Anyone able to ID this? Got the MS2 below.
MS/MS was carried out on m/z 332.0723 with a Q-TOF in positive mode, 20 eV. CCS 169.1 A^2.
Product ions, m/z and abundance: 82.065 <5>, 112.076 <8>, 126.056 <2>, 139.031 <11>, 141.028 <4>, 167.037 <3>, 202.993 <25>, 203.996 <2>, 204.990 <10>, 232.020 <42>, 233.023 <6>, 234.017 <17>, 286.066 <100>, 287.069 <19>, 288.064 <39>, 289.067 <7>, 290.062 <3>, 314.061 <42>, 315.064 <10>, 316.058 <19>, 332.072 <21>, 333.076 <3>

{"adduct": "[M+H]+", "formula": "C14H18ClNO4S", "smiles": "Cc1cc(S(=O)(=O)N2CCC(C(=O)O)CC2)c(C)cc1Cl"}
